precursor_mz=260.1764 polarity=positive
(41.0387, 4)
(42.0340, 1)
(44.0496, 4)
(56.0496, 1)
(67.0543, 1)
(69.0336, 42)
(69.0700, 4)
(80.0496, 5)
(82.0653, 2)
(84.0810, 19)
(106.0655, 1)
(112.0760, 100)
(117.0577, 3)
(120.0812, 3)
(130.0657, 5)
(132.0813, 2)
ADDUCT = [M+H]+
FORMULA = C15H21N3O
PRECURSOR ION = C15H22N3O+
FRAGMENTS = 130.0657 C9H8N+, 112.0760 C6H10NO+, 84.0810 C5H10N+, 80.0496 C5H6N+, 69.0700 C5H9+, 69.0336 C4H5O+, 44.0496 C2H6N+, 41.0387 C3H5+
SMILES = O=C1CCCN1CCN1CCCC1c1cccnc1
NAME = 1-{2-[2-(pyridin-3-yl)pyrrolidin-1-yl]ethyl}pyrrolidin-2-one
INSTRUMENT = Orbitrap ID-X
COLLISION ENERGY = NCE 60
